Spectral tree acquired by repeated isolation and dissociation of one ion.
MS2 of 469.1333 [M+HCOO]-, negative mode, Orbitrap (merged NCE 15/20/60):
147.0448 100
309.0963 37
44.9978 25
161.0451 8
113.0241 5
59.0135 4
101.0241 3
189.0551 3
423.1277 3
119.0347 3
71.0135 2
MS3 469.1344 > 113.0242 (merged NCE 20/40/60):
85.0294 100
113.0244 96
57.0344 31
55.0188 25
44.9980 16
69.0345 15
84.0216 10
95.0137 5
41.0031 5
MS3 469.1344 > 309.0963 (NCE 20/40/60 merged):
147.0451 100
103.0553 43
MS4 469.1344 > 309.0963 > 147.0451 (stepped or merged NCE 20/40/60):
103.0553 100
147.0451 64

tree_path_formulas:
C21H25O12- -(C16H20O9)-> C5H5O3-
C21H25O12- -(C6H8O5)-> C15H17O7- -(C6H10O5)-> C9H7O2-
Formula: C20H24O10
Class: Lipids and lipid-like molecules / Saccharolipids
Smiles: C=C(C(=O)OCC1OC(OC(=O)C=Cc2ccccc2)C(O)C(O)C1O)C(O)CO
